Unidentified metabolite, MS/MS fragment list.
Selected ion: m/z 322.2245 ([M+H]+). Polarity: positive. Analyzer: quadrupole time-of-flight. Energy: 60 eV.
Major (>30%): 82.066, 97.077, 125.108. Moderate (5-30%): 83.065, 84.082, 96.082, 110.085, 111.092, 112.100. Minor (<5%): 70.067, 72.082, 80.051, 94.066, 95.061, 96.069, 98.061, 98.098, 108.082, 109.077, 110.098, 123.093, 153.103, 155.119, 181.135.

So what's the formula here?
C16H27N5O2
SMILES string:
C(C)c1nnc(C(C)N2CCN(CC(=O)N3CCCC3)CC2)o1
